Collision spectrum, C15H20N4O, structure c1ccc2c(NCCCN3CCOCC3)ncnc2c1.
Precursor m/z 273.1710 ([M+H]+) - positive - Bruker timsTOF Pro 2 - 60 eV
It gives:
70.065 [11]
72.081 [6]
77.039 [7]
100.076 [100]
102.034 [7]
104.050 [9]
128.107 [9]
129.045 [23]
131.061 [35]
157.064 [13]
158.072 [32]
CCS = 161.9
